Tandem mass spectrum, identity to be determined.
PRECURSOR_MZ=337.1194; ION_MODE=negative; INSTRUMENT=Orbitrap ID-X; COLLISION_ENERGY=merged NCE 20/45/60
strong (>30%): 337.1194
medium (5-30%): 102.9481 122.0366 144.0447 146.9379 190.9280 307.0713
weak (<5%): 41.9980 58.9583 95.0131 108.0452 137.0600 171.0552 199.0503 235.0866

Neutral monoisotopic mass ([M-H]-): 337.1194 + 1.0073 = 338.1267 Da
Of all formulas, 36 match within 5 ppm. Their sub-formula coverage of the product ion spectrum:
C19H18N2O4 +0.1 ppm, 61%
C12H18N8O2S -2.0 ppm, 57%
C14H19ClN6O2 +2.6 ppm, 61%
C13H19N6O3P +3.1 ppm, 53%
C16H19FN2O5 -3.3 ppm, 57%
Fragment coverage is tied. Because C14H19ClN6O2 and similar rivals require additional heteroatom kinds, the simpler C19H18N2O4 is chosen (+0.1 ppm; RDBE 12).
Subformula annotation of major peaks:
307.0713 C17H11N2O4-, loss of C2H6
199.0503 C11H7N2O2-, loss of C8H10O2
144.0447 C9H6NO-, loss of C10H11NO3
122.0366 C7H6O2-, loss of C12H11N2O2
The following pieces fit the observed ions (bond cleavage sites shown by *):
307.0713 *Oc1cc(O*)cc(C(=O)NCc2ccc(-c3ccoc3)nc2)c1
199.0503 *C(=O)NCc1ccc(-c2ccoc2)nc1
144.0447 *c1ccc(-c2ccoc2)nc1
The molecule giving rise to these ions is O(C)c1cc(OC)cc(C(=O)NCc2ccc(-c3ccoc3)nc2)c1 (C19H18N2O4).
